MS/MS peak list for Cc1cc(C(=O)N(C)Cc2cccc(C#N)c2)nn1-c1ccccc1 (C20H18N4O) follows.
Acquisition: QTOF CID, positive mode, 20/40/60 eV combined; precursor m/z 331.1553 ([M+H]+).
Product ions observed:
89.039  25.4 C7H5+
106.065  2.0
116.050  100.0 C8H6N+
122.071  2.8 C6H8N3+
130.066  3.0 C9H8N+
142.053  2.1 C9H6N2+
157.076  3.7 C10H9N2+
185.071  21.6 C11H9N2O+
274.134  2.8 C18H16N3+
331.156  87.0 C20H19N4O+
Ion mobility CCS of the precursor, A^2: 178.2
